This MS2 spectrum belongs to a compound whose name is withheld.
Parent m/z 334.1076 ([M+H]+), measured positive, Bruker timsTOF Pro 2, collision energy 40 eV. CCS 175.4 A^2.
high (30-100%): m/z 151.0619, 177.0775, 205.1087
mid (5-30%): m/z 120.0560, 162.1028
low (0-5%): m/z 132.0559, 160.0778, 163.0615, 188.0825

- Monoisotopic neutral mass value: 333.0993
- Ion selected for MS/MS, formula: C15H17ClN5O2+
- Peak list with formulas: 205.1087 C10H13N4O+, 177.0775 C8H9N4O+, 162.1028 C9H12N3+, 151.0619 C6H7N4O+, 120.0560 C6H6N3+
- m/z 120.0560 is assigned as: C6H6N3+
- Fragment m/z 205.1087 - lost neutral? C5H4ClNO
- What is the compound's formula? C15H16ClN5O2
- Substructure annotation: amide, aniline nitrogen, pyridine, piperidine, aryl chloride
- Deduced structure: NC(=O)c1ccc(N2CCCC(Oc3ccc(Cl)cn3)C2)nn1
